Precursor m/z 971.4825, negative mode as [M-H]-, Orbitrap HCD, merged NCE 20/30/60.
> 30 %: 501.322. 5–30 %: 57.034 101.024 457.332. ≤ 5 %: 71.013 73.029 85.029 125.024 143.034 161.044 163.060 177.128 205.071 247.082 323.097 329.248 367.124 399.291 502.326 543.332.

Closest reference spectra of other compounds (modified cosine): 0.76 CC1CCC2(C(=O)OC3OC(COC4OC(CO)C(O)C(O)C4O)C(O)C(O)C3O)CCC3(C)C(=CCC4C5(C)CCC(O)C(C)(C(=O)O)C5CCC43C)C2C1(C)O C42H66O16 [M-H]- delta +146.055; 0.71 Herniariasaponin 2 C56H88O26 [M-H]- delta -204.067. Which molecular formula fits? C48H76O20. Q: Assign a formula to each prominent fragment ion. 501.322 C30H45O6-; 457.332 C29H45O4-; 57.034 C3H5O-. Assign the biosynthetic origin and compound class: Terpenoids / Triterpenoids. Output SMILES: C=C(C)C1CCC2(C(=O)OC3OC(COC4OC(CO)C(OC5OC(C)C(O)C(O)C5O)C(O)C4O)C(O)C(O)C3O)CCC3(C)C(CC(O)C4C5(C)C(CC(=O)O)OC(C)(C)C5CCC43C)C12. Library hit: Isochiisanoside. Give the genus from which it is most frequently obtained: Eleutherococcus.
